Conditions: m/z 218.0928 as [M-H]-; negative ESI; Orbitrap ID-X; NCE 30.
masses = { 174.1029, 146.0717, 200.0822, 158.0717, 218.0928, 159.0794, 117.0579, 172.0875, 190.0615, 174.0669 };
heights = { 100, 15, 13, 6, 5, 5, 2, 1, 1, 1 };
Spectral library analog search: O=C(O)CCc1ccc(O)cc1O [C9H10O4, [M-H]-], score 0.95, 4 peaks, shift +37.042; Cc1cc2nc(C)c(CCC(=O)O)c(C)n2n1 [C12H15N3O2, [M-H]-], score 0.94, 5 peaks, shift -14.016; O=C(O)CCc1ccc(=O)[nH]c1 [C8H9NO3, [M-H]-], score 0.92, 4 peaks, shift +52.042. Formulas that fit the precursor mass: C6H14ClN7 (+0.7 ppm), C6H13F4N3O (+2.7 ppm), C11H13N3O2 (-3.2 ppm). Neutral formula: C11H13N3O2. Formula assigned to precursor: C11H12N3O2-. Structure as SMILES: Cc1nc2ccnn2c(C)c1CCC(=O)O.
